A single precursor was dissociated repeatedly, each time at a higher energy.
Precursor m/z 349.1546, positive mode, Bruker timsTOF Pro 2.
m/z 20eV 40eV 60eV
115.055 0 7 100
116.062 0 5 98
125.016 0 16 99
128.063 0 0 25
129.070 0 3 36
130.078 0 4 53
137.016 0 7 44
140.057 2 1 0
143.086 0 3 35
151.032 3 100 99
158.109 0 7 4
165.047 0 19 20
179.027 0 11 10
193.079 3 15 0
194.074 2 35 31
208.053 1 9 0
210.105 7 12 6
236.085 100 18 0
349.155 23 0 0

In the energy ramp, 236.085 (C13H15ClNO+) starts as the base peak and 115.055 (C9H7+) ends as it.
Which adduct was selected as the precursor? [M+H]+
What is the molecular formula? C16H21ClN6O
2D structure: Cn1nnc(CNC(=O)N2CCC(C)(c3ccc(Cl)cc3)CC2)n1
